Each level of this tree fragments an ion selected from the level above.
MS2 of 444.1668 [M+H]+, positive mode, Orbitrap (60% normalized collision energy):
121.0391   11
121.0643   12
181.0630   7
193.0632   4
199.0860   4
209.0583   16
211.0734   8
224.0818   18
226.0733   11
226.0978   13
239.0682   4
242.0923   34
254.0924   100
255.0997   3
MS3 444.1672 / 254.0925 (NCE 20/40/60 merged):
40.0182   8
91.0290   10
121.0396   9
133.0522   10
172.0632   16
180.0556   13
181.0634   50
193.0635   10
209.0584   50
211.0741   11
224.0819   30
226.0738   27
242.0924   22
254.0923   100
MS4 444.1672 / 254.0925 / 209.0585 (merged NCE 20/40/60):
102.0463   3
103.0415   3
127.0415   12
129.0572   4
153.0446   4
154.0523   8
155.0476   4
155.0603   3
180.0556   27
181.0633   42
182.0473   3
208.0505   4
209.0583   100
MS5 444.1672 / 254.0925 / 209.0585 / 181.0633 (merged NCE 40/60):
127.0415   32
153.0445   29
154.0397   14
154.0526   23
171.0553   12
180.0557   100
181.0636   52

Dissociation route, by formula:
C24H22N5O4+, minus C10H10N2O2 gives C14H12N3O2+, minus C2H5O gives C12H7N3O+, minus CO gives C11H7N3+
What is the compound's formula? C24H21N5O4
Give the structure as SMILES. CCOc1cccc(-c2noc(Cn3ccn4nc(-c5cccc(OC)c5)cc4c3=O)n2)c1
Putative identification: 5-{[3-(3-ETHOXYPHENYL)-1,2,4-OXADIAZOL-5-YL]METHYL}-2-(3-METHOXYPHENYL)-4H,5H-PYRAZOLO[1,5-A]PYRAZIN-4-ONE
